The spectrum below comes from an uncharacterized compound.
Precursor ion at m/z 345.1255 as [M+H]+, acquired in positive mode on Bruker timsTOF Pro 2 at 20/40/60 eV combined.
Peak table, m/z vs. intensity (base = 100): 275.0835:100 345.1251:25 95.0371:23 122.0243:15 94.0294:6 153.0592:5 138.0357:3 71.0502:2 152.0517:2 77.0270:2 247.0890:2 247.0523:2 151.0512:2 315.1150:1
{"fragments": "275.0835 C14H12FN2O3+; 153.0592 C8H8FNO+; 95.0371 C5H5NO+", "formula": "C18H17FN2O4", "rdbe": "11", "smiles": "O=C(c1ccnc(OC2CCOC2)c1)N1CCOc2ccc(F)cc21"}
